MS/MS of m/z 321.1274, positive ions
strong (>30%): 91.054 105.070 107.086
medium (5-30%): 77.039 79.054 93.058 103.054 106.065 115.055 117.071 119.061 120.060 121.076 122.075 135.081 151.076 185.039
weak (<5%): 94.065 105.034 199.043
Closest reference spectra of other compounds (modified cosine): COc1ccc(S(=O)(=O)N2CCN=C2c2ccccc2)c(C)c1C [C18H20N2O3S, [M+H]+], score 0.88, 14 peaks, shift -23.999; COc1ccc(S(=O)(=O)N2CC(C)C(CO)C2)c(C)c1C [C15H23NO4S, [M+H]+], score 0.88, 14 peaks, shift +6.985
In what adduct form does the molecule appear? [M+H]+
Best-fit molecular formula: C16H20N2O3S
Which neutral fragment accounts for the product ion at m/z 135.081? C7H10N2O2S
Functional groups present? methoxy, sulfonamide, benzene ring, pyridine
Report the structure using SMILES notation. COc1ccc(S(=O)(=O)NCCc2ccccn2)c(C)c1C
Compound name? 4-methoxy-2,3-dimethyl-N-[2-(pyridin-2-yl)ethyl]benzene-1-sulfonamide
Instrument: Bruker timsTOF Pro 2
Which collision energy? 40 eV
Collision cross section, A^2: 173.2
